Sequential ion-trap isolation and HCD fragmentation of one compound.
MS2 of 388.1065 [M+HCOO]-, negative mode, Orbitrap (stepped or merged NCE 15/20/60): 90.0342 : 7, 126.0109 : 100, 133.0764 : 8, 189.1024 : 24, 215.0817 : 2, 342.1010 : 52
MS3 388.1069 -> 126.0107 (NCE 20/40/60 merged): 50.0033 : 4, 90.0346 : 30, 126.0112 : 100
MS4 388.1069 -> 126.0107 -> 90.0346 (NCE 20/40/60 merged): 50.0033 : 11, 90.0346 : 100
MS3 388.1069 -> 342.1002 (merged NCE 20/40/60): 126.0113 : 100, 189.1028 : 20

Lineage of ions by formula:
C19H19ClN3O4- -(C13H14N2O4)-> C6H5ClN- -(ClH)-> C6H4N-
C19H19ClN3O4- -(CH2O2)-> C18H17ClN3O2-
Anyone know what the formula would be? C18H18ClN3O2. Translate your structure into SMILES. O=C(Nc1cccc(N2CCCCC2=O)c1)Nc1ccccc1Cl.
